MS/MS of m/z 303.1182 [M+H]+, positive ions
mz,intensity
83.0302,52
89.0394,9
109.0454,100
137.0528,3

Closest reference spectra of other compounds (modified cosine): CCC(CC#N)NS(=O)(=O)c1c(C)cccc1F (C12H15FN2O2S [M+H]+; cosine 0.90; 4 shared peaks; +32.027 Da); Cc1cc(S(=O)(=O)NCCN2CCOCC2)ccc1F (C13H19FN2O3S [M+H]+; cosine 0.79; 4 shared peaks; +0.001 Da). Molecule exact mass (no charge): 302.1100. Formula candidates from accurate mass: C13H19FN2O3S (+2.9 ppm), C10H24Cl2N4S (+3.5 ppm), C16H15F5 (+5.1 ppm), C11H23ClO7 (-7.6 ppm), C10H23FN2O3S2 (-8.2 ppm); 48 CHNOPSFCl formulas within 10 ppm. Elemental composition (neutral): C13H19FN2O3S. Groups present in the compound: amide; sulfonamide; benzene ring; aryl fluoride. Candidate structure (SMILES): CCC(CC)(NS(=O)(=O)c1c(C)cccc1F)C(N)=O. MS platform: Bruker timsTOF Pro 2. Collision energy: 60 eV. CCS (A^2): 165.1.
